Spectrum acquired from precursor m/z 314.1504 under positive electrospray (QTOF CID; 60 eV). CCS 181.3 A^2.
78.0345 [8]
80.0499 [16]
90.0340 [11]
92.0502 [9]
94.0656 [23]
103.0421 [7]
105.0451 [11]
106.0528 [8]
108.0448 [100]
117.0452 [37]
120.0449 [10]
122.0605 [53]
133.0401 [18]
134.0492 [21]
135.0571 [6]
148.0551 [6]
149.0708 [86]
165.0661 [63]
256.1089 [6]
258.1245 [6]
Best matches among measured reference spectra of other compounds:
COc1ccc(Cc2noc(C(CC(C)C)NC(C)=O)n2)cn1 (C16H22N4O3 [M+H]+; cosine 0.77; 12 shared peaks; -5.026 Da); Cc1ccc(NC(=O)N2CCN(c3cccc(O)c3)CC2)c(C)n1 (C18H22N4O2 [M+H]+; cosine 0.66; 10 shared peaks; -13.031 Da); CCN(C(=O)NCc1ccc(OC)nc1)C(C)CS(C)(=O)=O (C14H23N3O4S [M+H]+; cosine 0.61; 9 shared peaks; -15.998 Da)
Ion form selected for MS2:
[M+H]+
Formula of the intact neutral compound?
C17H19N3O3
Major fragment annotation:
165.0661 C8H9N2O2+; 149.0708 C8H9N2O+; 134.0492 C7H6N2O+; 133.0401 C7H5N2O+; 122.0605 C7H8NO+; 117.0452 C7H5N2+; 108.0448 C6H6NO+; 94.0656 C6H8N+
Neutral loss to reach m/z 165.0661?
C9H11NO
Substructures:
methoxy, pyridine
Suggested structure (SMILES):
COc1ccc(Cc2noc(C34CC3COC43CCC3)n2)cn1
